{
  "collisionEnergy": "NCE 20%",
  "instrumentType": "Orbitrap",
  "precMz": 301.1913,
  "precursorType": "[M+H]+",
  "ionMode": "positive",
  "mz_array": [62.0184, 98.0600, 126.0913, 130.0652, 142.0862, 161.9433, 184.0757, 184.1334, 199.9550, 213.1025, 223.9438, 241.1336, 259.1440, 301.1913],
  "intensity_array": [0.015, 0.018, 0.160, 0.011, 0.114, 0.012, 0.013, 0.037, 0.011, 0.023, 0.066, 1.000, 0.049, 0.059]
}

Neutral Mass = 300.1838
Precursor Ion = C18H25N2O2+
Fragments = 241.1336 C15H17N2O+; 142.0862 C7H12NO2+; 126.0913 C7H12NO+
Formula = C18H24N2O2
Rdbe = 8
Groups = lactam; benzene ring; indole
Smiles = C(CCOC(C)C)N1C(=O)CCC1c1c[nH]c2ccccc12
